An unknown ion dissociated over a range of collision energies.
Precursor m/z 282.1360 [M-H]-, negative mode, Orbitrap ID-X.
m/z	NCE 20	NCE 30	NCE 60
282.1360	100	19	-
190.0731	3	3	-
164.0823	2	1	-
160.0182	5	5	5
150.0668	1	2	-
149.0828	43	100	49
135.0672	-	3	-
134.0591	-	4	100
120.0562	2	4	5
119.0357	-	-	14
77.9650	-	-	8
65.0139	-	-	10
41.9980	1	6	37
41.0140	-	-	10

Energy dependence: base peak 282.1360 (C15H16N5O-) at low CE -> 134.0591 (C6H6N4-) at high CE.
Fragments: 149.0828 C7H9N4-, 134.0591 C6H6N4-, 119.0357 C5H3N4-, 41.9980 CNO-
Formula: C15H17N5O
Smiles: CCc1nn(C)c2n[nH]c(NC(=O)c3ccc(C)cc3)c12
